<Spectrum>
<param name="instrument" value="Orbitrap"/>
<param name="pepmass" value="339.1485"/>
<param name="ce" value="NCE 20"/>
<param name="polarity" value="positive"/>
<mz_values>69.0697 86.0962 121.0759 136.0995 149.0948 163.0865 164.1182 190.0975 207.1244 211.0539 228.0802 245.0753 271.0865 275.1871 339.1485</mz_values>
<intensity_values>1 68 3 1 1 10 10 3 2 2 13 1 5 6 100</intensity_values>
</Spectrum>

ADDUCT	[M+H]+
NEUTRAL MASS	338.1413
CANDIDATE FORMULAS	C15H22N4O3S (-0.1 ppm), C13H16F2N8O (-0.9 ppm), C17H23ClF4 (-3.6 ppm), C14H26O7S (+3.8 ppm), C17H23ClN2O3 (+4.4 ppm); 24 CHNOPSFCl formulas within 5 ppm
FORMULA	C15H22N4O3S
PRECURSOR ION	C15H23N4O3S+
FRAGMENTS	275.1871 C15H23N4O+; 271.0865 C10H15N4O3S+; 228.0802 C9H14N3O2S+; 164.1182 C9H14N3+; 163.0865 C9H11N2O+; 86.0962 C5H12N+
GROUPS	aniline nitrogen, sulfonamide, urea, benzene ring
SMILES	Cc1cc2c(cc1NC(=O)NC1CCCC1)N(C)S(=O)(=O)N2C
